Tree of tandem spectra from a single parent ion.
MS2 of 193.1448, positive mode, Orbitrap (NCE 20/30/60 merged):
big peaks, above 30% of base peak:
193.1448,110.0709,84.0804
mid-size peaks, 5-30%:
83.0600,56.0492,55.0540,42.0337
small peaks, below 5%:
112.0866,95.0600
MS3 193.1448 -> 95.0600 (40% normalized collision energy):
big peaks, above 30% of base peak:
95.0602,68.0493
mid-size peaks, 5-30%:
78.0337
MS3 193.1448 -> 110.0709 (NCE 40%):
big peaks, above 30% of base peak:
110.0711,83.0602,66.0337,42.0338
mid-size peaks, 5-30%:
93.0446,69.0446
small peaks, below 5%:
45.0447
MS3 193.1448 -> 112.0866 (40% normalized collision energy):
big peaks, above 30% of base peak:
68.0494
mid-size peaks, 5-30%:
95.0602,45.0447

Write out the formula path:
C10H17N4+ -(C5H10N2)-> C5H7N2+
C10H17N4+ -(C5H9N)-> C5H8N3+
{"adduct": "[M+H]+", "formula": "C10H16N4", "smiles": "Cc1cc(NC2CCNCC2)ncn1"}
